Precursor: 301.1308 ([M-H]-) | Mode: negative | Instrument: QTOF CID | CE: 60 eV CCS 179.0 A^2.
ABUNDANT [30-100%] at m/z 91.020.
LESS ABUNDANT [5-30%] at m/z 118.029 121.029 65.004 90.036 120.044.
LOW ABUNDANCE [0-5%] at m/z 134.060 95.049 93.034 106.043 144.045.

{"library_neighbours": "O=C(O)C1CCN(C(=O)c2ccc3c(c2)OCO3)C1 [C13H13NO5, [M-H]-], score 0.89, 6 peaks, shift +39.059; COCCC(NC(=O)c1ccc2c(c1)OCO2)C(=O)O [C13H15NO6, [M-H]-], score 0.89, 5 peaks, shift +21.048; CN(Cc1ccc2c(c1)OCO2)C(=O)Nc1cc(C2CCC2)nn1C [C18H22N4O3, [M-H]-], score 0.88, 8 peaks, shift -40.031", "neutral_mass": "302.1379", "candidate_formulas": "C7H20ClFN8O2 (-0.3 ppm), C15H18N4O3 (+0.6 ppm), C12H24F2O4S (+5.8 ppm); 34 CHNOPSFCl formulas within 10 ppm", "formula": "C15H18N4O3", "fragments": "121.029 C7H5O2-, 118.029 C7H4NO-, 91.020 C6H3O-", "smiles": "Cc1cc(NC(=O)N(C)Cc2ccc3c(c2)OCO3)n(C)n1"}
